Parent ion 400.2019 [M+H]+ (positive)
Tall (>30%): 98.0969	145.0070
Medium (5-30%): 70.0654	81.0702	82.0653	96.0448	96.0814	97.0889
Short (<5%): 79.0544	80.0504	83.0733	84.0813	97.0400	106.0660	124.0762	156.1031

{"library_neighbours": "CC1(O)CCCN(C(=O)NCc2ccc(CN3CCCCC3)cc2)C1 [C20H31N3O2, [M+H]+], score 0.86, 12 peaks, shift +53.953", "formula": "C17H29N5O4S", "smiles": "COC1(C)CCCN(C(=O)NC2CCN(S(=O)(=O)c3cnn(C)c3)CC2)C1", "instrument": "Bruker timsTOF Pro 2", "collision_energy": "60 eV", "ccs": "193.1"}
